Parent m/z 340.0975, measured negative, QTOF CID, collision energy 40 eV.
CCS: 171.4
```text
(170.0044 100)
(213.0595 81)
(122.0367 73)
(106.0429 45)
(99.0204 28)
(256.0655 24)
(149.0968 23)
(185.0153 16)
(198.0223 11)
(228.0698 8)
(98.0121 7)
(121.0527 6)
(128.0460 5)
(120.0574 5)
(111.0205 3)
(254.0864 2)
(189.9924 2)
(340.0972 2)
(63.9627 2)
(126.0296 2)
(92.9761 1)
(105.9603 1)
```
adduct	[M-H]-
neutral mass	341.1045
formula	C14H19N3O5S
fragments	228.0698 C10H14NO3S-; 213.0595 C10H13O3S-; 198.0223 C8H8NO3S-; 185.0153 C7H7NO3S-; 149.0968 C10H13O-; 128.0460 C4H6N3O2-; 99.0204 C3H3N2O2-; 98.0121 C3H2N2O2-
smiles	Cc1cc(S(=O)(=O)NCCc2nc(=O)o[nH]2)ccc1OC(C)C
name	3-methyl-N-[2-(5-oxo-2,5-dihydro-1,2,4-oxadiazol-3-yl)ethyl]-4-(propan-2-yloxy)benzene-1-sulfonamide
